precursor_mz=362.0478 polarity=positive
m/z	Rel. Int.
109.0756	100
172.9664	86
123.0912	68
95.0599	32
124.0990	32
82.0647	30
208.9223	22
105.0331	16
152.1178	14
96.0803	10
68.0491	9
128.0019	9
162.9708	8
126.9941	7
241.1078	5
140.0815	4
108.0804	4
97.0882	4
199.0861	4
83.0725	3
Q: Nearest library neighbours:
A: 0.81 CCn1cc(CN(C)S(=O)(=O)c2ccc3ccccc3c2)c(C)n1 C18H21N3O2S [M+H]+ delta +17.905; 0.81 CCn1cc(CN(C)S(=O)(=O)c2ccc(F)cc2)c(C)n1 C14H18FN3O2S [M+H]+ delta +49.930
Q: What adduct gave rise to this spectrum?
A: [M+H]+
Q: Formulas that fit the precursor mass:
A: C13H6ClF2N9 (+0.7 ppm), C12H19Cl2FNO4P (-2.1 ppm), C21H12FNS2 (+2.8 ppm), C19H9FN3O2P (-3.1 ppm), C14H17Cl2N3O2S (-3.7 ppm); 70 CHNOPSFCl formulas within 5 ppm
Q: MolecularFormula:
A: C14H17Cl2N3O2S
Q: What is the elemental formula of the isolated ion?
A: C14H18Cl2N3O2S+
Q: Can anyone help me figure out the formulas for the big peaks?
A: 208.9223 C6H3Cl2O2S+, 124.0990 C7H12N2+, 123.0912 C7H11N2+, 109.0756 C6H9N2+, 95.0599 C5H7N2+
Q: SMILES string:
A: CCn1ncc(CN(C)S(=O)(=O)c2cc(Cl)ccc2Cl)c1C
Q: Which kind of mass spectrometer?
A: Orbitrap ID-X
Q: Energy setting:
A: 60% (normalized)
